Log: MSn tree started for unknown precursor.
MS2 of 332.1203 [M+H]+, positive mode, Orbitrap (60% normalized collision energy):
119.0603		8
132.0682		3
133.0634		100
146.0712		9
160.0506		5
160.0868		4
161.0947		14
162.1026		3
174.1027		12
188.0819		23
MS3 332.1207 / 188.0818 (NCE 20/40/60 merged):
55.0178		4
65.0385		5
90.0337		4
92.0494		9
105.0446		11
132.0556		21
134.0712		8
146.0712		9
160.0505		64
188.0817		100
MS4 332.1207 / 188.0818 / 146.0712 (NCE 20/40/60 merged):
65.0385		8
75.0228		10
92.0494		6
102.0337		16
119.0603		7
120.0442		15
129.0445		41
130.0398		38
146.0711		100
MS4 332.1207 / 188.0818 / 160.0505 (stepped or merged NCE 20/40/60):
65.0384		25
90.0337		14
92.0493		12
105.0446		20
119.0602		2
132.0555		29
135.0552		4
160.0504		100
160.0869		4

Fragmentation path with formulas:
C17H16F2N3O2+, minus C7H6F2O gives C10H10N3O+, minus C2H2O gives C8H8N3+
C17H16F2N3O2+, minus C7H6F2O gives C10H10N3O+, minus C2H4 gives C8H6N3O+
{"formula": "C17H15F2N3O2", "smiles": "CCn1c(NC(=O)COc2ccc(F)cc2F)nc2ccccc21"}
